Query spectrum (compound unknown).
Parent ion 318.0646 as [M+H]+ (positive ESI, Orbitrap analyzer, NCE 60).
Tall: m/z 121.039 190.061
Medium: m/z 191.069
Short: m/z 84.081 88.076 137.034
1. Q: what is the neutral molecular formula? C15H12ClN3O3
2. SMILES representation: CC(Oc1cccc(Cl)c1)c1nc(-c2ccc(=O)[nH]c2)no1
